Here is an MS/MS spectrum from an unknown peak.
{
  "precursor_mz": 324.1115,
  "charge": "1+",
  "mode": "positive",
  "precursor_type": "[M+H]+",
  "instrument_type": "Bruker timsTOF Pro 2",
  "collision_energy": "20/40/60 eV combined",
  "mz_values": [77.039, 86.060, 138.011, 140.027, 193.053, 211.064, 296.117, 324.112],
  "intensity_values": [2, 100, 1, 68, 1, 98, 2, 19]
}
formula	C15H18ClN3O3
smiles	O=C(NC1CCN(c2ccccc2Cl)C1=O)C1COCCN1
